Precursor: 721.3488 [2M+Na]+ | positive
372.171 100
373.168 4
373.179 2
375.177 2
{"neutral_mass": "349.1802", "formula": "C18H24FN3O3", "instrument": "Bruker timsTOF Pro 2", "collision_energy": "20 eV", "ccs": "256.4"}
